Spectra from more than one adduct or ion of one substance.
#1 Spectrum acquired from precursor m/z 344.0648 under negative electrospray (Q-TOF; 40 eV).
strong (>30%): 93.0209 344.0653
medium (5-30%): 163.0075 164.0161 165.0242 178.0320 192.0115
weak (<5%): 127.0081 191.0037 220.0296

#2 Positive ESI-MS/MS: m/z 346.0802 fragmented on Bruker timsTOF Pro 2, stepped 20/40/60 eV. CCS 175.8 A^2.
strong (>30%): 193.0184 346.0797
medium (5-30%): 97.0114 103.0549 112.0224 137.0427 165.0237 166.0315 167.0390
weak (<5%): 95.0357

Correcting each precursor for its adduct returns 345.0721 from 344.0648 as [M-H]-; 345.0729 from 346.0802 as [M+H]+.
1. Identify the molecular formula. C15H15N5OS2
2. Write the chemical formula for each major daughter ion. from the [M+H]+ precursor, 193.0184 C7H5N4OS+, 167.0390 C6H7N4S+, 165.0237 C6H5N4S+, 137.0427 C8H9S+, 97.0114 C5H5S+
3. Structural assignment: Cc1nc(-c2nnc[nH]2)sc1C(=O)N1CCCC1c1ccsc1
